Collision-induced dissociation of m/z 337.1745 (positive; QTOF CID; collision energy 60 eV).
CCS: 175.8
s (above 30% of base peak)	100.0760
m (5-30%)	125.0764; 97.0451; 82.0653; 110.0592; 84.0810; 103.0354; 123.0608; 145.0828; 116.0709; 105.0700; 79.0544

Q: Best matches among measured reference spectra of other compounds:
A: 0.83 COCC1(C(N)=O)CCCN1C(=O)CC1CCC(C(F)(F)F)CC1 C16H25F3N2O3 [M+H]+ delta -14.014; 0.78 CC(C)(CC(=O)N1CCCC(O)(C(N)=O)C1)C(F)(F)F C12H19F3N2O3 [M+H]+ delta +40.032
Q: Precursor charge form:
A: [M+H]+
Q: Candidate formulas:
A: C15H23F3N2O3 (+3.4 ppm), C10H24N8O3S (-5.9 ppm), C13H23ClF2N6 (+9.4 ppm); 42 CHNOPSFCl formulas within 10 ppm
Q: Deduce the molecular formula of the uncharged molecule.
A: C15H23F3N2O3
Q: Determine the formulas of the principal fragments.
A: 125.0764 C8H10F+; 100.0760 C5H10NO+; 97.0451 C6H6F+
Q: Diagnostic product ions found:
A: 84.0810 = tetrahydropyridinium (piperidine type)
Q: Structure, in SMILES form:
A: NC(=O)C1(O)CCCN(C(=O)CC2CCC(C(F)(F)F)CC2)C1
